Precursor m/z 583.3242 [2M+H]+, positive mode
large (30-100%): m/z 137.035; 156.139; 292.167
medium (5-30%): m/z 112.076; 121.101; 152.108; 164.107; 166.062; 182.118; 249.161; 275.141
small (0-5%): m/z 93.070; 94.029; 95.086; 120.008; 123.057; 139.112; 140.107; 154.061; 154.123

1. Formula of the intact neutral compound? C15H21N3O3
2. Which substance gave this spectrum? 5-{1-methyl-8-oxa-2-azaspiro[4.5]decane-2-carbonyl}-1H-pyrrole-3-carboxamide
3. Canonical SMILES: CC1N(C(=O)c2cc(C(N)=O)c[nH]2)CCC12CCOCC2
4. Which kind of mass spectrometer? Bruker timsTOF Pro 2
5. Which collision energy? 60 eV
6. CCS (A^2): 244.9
